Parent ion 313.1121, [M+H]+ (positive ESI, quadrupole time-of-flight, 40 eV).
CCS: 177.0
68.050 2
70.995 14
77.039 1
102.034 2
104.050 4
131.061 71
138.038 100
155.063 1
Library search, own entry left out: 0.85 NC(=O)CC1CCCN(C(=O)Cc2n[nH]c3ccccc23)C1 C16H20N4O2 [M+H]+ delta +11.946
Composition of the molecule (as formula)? C16H16N4OS
Assigned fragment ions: 138.038 C7H8NS+, 131.061 C8H7N2+, 104.050 C7H6N+
Groups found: amide; aniline nitrogen; nitrile; benzene ring; thiazole
Best-matching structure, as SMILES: N#Cc1ccc(NCC(=O)NCc2csc(C3CC3)n2)cc1
